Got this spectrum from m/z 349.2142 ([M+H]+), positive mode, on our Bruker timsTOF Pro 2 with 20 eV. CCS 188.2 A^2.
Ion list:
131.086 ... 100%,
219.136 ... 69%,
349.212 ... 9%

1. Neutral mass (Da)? 348.2062
2. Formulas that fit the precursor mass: C17H33FN2S2 (0.0 ppm), C20H24N6 (+1.9 ppm), C11H27F3N6O3 (-7.9 ppm); 31 CHNOPSFCl formulas within 10 ppm
3. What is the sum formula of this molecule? C20H24N6
4. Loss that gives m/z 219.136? C10H10
5. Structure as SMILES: Cn1ncc2c(N3CCN(C4CCCc5ccccc54)CC3)ncnc21
6. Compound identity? 1-{1-methyl-1H-pyrazolo[3,4-d]pyrimidin-4-yl}-4-(1,2,3,4-tetrahydronaphthalen-1-yl)piperazine
